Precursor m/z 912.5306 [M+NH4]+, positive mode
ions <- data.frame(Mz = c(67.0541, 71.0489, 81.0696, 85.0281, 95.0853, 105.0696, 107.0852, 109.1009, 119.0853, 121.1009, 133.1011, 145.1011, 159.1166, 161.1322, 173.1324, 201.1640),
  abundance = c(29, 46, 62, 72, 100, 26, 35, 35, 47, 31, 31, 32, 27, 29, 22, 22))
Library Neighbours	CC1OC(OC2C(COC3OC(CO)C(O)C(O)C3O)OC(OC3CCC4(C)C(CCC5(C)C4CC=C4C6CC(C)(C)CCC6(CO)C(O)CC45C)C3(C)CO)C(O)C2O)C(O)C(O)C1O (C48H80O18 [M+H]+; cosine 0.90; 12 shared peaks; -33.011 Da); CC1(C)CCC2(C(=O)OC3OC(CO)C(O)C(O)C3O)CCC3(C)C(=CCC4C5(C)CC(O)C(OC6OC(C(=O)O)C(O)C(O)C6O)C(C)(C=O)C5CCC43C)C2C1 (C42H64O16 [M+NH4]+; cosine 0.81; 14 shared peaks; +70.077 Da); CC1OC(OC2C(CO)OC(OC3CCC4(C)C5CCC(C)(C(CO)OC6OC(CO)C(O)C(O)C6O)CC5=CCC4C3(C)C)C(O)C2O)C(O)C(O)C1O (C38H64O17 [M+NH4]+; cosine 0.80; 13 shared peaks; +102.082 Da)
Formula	C47H74O16
Fragments	201.1640 C15H21+; 85.0281 C4H5O2+; 81.0696 C6H9+; 71.0489 C4H7O+; 67.0541 C5H7+
Smiles	CC1OC(OC2C(O)C(C(=O)O)OC(OC3CCC4(C)C(CCC5(C)C4C=CC4=C6CC(C)(C)CC(O)C6(C)CCC45C)C3(C)C)C2OC2OCC(O)C(O)C2O)C(O)C(O)C1O
Name	challenge-149
Instrument	Orbitrap ID-X
Collision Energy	NCE 60
